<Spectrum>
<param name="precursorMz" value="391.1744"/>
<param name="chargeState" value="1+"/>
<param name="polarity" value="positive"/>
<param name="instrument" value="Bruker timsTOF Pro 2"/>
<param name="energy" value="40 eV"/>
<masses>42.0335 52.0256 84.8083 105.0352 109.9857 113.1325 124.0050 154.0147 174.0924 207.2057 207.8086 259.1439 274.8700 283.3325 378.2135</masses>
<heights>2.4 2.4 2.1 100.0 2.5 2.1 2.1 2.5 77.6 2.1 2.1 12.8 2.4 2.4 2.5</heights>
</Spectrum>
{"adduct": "[M+Na]+", "formula": "C20H24N4O3", "smiles": "CCn1cc(C2CN(C(=O)c3ccc(C(=O)NC4CC4)cc3)CCO2)cn1"}
